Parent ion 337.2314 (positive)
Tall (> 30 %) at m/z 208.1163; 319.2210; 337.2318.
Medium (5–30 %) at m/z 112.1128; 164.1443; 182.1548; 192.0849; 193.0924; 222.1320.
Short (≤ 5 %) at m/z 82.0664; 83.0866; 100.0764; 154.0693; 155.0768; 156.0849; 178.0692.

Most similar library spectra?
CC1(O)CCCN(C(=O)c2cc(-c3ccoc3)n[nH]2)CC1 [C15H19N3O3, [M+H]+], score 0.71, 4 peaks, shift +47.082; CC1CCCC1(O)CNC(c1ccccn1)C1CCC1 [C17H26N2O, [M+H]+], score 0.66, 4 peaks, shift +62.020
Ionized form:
[M+H]+
Composition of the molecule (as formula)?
C19H32N2OS
Formula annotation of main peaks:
319.2210 C19H31N2S+, 208.1163 C12H18NS+, 192.0849 C11H14NS+, 182.1548 C11H20NO+, 112.1128 C7H14N+
Structural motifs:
alcohol, tertiary amine, piperidine, thiazole
Translate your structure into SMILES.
CC(C)(C)c1csc(CC2(O)CCN(CC3CCCC3)CC2)n1
Instrument:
Bruker timsTOF Pro 2
CE:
stepped 20/40/60 eV
Collision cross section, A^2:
187.0
